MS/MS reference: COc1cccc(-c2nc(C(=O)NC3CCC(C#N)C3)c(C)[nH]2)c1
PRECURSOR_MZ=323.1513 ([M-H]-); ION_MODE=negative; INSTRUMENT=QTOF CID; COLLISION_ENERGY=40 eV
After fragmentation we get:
118.031,10 "C7H4NO-" | 144.070,26 "C9H8N2-" | 172.064,100 "C10H8N2O-" | 187.088,34 "C11H11N2O-" | 280.133,6 | 308.128,24 "C17H16N4O2-" | 323.153,9 "C18H19N4O2-"
Collision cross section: 189.7
